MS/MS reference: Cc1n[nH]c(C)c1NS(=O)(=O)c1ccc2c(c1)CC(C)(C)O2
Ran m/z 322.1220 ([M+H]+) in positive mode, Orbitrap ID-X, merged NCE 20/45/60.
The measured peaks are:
# Intense, above 30% of base peak
42.0337	70.0522	110.0709 [C5H8N3+]	322.1219 [C15H20N3O3S+]
# Moderate, 5-30%
43.0415	111.0787 [C5H9N3+]	144.0441	195.0470 [C10H11O2S+]
